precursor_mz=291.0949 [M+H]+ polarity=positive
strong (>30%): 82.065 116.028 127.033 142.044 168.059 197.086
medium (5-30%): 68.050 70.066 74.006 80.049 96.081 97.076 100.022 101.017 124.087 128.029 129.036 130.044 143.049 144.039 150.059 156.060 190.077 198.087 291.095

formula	C10H18N4O2S2
fragments	197.086 C8H13N4S+, 168.059 C7H10N3S+, 150.059 C5H12NO2S+, 142.044 C5H8N3S+, 127.033 C5H7N2S+, 116.028 C3H6N3S+, 101.017 C3H5N2S+, 82.065 C5H8N+
groups	sulfone, tertiary amine, piperazine
smiles	Cc1nsc(N2CCN(CCS(C)(=O)=O)CC2)n1
name	1-(2-methanesulfonylethyl)-4-(3-methyl-1,2,4-thiadiazol-5-yl)piperazine
instrument	Bruker timsTOF Pro 2
collision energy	40 eV
ccs	154.9
